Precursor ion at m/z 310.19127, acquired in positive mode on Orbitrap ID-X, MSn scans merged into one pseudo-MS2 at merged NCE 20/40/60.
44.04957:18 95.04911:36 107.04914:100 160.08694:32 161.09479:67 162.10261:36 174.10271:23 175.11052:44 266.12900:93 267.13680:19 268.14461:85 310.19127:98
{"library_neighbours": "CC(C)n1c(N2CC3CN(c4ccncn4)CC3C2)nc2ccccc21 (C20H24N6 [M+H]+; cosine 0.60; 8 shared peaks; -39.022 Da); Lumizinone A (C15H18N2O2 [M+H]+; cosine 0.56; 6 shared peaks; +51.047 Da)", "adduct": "[M+H]+", "formula": "C19H23N3O", "fragments": "268.14461 C16H18N3O+; 266.12900 C16H16N3O+; 107.04914 C7H7O+", "neutral_losses": "C3H6 (propene) to 268.14461", "smiles": "CC(C)Oc1ccc(Cc2ccc(NC3=NCCN3)cc2)cc1"}
